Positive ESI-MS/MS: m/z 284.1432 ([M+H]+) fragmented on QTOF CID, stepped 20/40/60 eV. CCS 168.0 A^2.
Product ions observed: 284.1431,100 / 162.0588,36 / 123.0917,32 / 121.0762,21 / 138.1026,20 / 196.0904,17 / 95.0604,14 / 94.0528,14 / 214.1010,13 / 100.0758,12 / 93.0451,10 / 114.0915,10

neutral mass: 283.1354
precursor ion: C13H22N3O2S+
fragments: 196.0904 C9H14N3S+; 162.0588 C6H12NO2S+; 138.1026 C7H12N3+; 123.0917 C7H11N2+; 121.0762 C7H9N2+
formula: C13H21N3O2S
rdbe: 5
smiles: CCn1cc(C2CS(=O)CCN2C(=O)C(C)C)cn1
